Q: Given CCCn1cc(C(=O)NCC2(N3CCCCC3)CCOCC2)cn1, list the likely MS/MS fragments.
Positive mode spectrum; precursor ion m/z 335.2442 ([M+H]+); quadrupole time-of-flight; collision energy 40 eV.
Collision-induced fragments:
137.0717 100 C7H9N2O+
95.0247 19 C4H3N2O+
86.0970 12 C5H12N+
97.0655 8 C6H9O+
250.1555 3 C13H20N3O2+
96.0812 3 C6H10N+
154.0982 3 C7H12N3O+
220.1452 2 C12H18N3O+
Ion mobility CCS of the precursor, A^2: 186.1
